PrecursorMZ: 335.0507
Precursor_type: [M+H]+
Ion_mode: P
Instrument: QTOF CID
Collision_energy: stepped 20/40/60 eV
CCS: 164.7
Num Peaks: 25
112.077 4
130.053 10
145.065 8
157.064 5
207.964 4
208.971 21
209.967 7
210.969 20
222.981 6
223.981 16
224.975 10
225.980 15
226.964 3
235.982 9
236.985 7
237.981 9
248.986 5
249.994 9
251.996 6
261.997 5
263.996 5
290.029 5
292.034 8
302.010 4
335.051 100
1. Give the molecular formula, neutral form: C14H15BrN4O
2. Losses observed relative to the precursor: CH3NO (formamide (or NH3 + CO)) to 290.029
3. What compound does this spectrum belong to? 1-(7-bromo-1,5-naphthyridin-4-yl)piperidine-3-carboxamide
4. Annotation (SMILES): NC(=O)C1CCCN(c2ccnc3cc(Br)cnc23)C1
